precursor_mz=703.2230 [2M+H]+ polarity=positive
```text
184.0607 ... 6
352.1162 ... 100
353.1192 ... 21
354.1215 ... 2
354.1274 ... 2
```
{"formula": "C18H16F3NO3", "precursor_ion": "C36H33F6N2O6+", "instrument": "Bruker timsTOF Pro 2", "collision_energy": "20/40/60 eV combined", "ccs": "239.8"}
